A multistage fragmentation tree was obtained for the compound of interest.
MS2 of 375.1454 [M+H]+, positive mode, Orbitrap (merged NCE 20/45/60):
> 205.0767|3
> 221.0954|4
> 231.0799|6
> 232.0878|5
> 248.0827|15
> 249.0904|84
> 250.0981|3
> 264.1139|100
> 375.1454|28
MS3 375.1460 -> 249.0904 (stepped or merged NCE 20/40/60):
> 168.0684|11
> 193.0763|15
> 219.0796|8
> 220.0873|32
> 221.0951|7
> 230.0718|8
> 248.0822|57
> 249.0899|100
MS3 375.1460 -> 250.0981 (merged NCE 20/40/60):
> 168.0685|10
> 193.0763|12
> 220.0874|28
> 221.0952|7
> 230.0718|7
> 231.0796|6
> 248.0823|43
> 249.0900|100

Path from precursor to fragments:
C21H19N4O3+ -(C6H7NO2)-> C15H12N3O+
- what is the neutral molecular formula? C21H18N4O3
- What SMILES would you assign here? COc1ccc2c(n1)c(CCNC(=O)c1ccco1)c1n2Cc2cccnc2-1
- Name: nmdpef
